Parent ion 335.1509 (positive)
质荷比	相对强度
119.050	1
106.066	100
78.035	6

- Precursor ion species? [M+H]+
- Molecular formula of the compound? C19H18N4O2
- Which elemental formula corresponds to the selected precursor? C19H19N4O2+
- What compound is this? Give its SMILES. O=C(Nc1ccn(CCc2ccccn2)n1)C1Cc2ccccc2O1
- So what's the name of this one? N-{1-[2-(pyridin-2-yl)ethyl]-1H-pyrazol-3-yl}-2,3-dihydro-1-benzofuran-2-carboxamide
- Instrument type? Bruker timsTOF Pro 2
- Energy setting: 40 eV
- CCS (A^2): 181.7
